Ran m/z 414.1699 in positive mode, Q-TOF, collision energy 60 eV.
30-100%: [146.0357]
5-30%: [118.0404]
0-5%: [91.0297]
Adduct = [M+H]+
Candidate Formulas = C21H24ClN5O2 (+1.9 ppm), C16H22ClF2N9 (-6.9 ppm), C26H24ClN3 (-7.9 ppm); 125 CHNOPSFCl formulas within 10 ppm
Formula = C21H24ClN5O2
Precursor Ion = C21H25ClN5O2+
Fragments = 146.0357 C7H4N3O+; 118.0404 C6H4N3+
Smiles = n12cccnc1c(C(=O)NCC(c1ccc(Cl)cc1)N1CCOC(C)(C)C1)cn2
